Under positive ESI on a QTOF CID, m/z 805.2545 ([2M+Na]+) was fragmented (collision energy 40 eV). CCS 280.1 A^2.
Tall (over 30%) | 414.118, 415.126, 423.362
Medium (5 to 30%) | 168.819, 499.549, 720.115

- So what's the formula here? C17H21N5O4S
